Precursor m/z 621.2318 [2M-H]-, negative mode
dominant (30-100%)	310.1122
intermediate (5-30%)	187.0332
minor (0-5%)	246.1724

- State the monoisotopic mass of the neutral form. 311.1194
- From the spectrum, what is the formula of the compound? C13H15F2N5O2
- Instrument: Bruker timsTOF Pro 2
- CE: 40 eV
- CCS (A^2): 273.5
